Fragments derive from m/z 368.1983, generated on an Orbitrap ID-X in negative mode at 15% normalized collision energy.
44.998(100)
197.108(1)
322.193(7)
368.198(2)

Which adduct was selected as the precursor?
[M+HCOO]-
Formula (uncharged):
C20H25N3O
In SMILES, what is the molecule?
c1cccc(CCc2cccc(NC(=O)NC3CCCCC3)c2)n1
